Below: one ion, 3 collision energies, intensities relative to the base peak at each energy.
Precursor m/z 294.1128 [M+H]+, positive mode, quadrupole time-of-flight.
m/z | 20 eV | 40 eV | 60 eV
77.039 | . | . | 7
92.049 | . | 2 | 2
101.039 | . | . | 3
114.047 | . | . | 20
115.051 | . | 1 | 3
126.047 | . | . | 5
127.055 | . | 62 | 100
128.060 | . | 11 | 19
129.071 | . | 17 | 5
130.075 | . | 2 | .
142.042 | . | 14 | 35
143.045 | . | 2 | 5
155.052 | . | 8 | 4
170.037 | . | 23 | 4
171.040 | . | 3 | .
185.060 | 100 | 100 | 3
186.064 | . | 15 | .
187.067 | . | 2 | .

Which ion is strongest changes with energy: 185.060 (C12H9O2+) at the low end, 127.055 (C10H7+) at the high end.
Fragment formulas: 185.060 C12H9O2+, 170.037 C11H6O2+, 142.042 C10H6O+, 129.071 C10H9+, 127.055 C10H7+, 114.047 C9H6+
Molecular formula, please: C18H15NO3
Deduced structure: COc1cc2ccccc2cc1C(=O)OCc1ccccn1
